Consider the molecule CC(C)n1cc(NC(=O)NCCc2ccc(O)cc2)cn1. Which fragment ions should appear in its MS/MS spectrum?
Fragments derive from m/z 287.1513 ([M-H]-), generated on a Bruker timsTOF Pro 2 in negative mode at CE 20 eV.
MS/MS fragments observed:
287.152 | 100 <C15H19N4O2->; 167.093 | 7 <C7H11N4O->; 162.055 | 25 <C9H8NO2->; 136.077 | 87 <C8H10NO->; 124.087 | 6 <C6H10N3->; 119.050 | 50 <C8H7O->; 106.042 | 2 <C5H4N3->
